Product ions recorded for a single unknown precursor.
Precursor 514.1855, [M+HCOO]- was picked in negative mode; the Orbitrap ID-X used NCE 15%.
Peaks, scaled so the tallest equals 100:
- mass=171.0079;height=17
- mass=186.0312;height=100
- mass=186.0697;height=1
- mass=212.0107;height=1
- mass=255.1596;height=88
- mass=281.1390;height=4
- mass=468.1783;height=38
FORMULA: C24H28ClN5O3
SMILES: COc1cc(OC)c(NC(=O)Nc2ccc3nc(N4CCN(C)CC4)cc(C)c3c2)cc1Cl
